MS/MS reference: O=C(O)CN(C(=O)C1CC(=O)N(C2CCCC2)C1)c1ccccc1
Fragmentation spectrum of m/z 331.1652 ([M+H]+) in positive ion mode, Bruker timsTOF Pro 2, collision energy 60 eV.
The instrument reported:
HIGH (> 30 %): 106.0657 [C7H8N+]. MID (5–30 %): 77.0390 [C6H5+] / 84.0452 [C4H6NO+] / 98.0968 [C6H12N+]. LOW (≤ 5 %): 79.0550 [C6H7+] / 93.0570 [C6H7N+] / 112.0394 [C5H6NO2+] / 132.0816 [C9H10N+].
